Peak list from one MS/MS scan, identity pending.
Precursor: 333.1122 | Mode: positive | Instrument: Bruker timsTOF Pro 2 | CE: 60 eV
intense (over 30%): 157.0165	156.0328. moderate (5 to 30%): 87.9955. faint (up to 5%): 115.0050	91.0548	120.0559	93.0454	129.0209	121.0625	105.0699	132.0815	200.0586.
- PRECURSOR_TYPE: [M+H]+
- Lost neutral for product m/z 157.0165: C10H12N2O
- Informative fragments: 91.0548 = benzyl/tropylium
- Neutral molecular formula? C16H17ClN4O2
- What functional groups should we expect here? amide; lactam; benzene ring; piperazine; pyrazole; aryl chloride
- Give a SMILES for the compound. Cc1c(Cl)c(C(=O)N2CCNC(=O)C2c2ccccc2)nn1C
- Known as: 4-(4-chloro-1,5-dimethyl-1H-pyrazole-3-carbonyl)-3-phenylpiperazin-2-one
